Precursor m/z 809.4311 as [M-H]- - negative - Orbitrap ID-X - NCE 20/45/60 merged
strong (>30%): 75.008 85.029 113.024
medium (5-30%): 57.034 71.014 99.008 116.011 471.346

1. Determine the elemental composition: C42H66O15
2. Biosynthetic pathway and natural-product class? Terpenoids / Triterpenoids / Oleanane triterpenoids
3. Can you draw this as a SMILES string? CC1(C)CCC2(C(=O)OC3OC(CO)C(O)C(O)C3O)CCC3(C)C(=CCC4C5(C)CC(O)C(OC6OC(C(=O)O)C(O)C(O)C6O)C(C)(C)C5CCC43C)C2C1
4. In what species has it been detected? Galium rivale
